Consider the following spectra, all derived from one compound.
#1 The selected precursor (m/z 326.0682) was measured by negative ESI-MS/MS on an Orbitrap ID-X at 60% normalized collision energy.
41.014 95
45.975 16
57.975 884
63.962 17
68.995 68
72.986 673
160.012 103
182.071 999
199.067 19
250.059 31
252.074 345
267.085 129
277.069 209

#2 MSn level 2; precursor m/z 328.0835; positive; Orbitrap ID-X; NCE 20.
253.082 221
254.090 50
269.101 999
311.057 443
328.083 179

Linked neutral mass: 327.0755 from 326.0682 as [M-H]-; 327.0762 from 328.0835 as [M+H]+
formula	C13H12F3N5S
fragments	from the [M-H]- precursor, 267.085 C12H10F3N4-, 252.074 C12H9F3N3-, 182.071 C11H8N3-, 72.986 CHN2S-, 57.975 CNS-
smiles	c1c(-c2cccc(C)c2)nc(NNC(N)=S)nc1C(F)(F)F
